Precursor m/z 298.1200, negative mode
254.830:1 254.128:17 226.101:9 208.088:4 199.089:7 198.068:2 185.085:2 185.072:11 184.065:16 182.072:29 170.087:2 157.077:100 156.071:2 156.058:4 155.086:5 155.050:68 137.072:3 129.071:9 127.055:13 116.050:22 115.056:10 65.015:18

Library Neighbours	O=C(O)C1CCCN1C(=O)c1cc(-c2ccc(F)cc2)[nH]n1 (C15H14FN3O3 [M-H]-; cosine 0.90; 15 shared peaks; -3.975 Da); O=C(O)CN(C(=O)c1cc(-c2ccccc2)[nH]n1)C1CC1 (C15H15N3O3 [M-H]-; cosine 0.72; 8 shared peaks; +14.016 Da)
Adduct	[M-H]-
Neutral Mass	299.1270
Candidate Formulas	C16H17N3O3 (+1.0 ppm), C11H20F3N3OS (-2.1 ppm), C13H24ClF2NS (-4.4 ppm), C11H17F4N3O2 (+5.3 ppm), C11H23FNO5P (-8.4 ppm); 32 CHNOPSFCl formulas within 10 ppm
Formula	C16H17N3O3
Smiles	Cc1ccc(-c2cc(C(=O)N3CCCC3C(=O)O)[nH]n2)cc1
Name	(2R)-1-[3-(4-methylphenyl)-1H-pyrazole-5-carbonyl]pyrrolidine-2-carboxylic acid
Instrument	Bruker timsTOF Pro 2
Collision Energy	60 eV
Ccs	175.5
